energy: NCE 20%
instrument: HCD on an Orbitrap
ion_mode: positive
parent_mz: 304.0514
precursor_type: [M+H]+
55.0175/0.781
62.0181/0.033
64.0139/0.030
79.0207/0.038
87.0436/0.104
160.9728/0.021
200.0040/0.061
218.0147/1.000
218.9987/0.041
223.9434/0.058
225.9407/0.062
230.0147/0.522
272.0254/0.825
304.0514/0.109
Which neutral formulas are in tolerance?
C11H14ClN3O3S (-1.0 ppm), C6H15Cl2N7OS (+1.8 ppm), C9H8ClF2N7O (-1.9 ppm); 33 CHNOPSFCl formulas within 5 ppm
What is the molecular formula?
C11H14ClN3O3S
Assign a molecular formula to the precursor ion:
C11H15ClN3O3S+
What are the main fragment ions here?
272.0254 C10H11ClN3O2S+; 230.0147 C8H9ClN3OS+; 223.9434 C8HClN2O2S+; 218.0147 C7H9ClN3OS+; 200.0040 C7H7ClN3S+; 87.0436 C4H7O2+; 62.0181 C2H6S+; 55.0175 C3H3O+
Annotated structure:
CCSc1ncc(Cl)c(C(=O)NCCC(=O)OC)n1
